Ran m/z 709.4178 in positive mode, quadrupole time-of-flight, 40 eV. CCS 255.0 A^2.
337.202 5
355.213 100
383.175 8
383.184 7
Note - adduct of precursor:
[2M+H]+
Predicted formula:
C20H26N4O2
State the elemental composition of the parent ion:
C40H53N8O4+
Notes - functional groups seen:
amide, alcohol, benzene ring, piperidine
Compound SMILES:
Cn1cnnc1CC1(O)CCCN(C(=O)Cc2cccc(C3CC3)c2)C1
